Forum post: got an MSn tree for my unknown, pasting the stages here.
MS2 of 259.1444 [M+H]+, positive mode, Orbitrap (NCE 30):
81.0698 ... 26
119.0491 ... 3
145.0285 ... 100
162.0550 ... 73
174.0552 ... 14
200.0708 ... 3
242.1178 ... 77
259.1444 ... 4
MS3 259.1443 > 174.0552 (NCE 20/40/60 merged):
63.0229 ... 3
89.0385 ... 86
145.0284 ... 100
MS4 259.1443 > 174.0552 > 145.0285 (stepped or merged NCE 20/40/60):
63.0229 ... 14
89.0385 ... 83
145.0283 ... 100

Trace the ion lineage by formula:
C15H19N2O2+ -(C5H11N)-> C10H8NO2+ -(CH3N)-> C9H5O2+
Identify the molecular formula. C15H18N2O2. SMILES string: NCC1CCCC1NC(=O)c1cc2ccccc2o1.
